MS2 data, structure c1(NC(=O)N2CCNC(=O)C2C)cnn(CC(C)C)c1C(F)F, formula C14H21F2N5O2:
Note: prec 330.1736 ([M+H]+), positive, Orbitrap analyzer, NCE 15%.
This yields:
330.1732|6.5 310.1675|21.1 302.1785|2.3 290.1610|100.0 262.1660|4.1 141.0655|2.5 115.0861|2.0 113.0705|20.6 98.0596|8.3 87.0913|6.7.
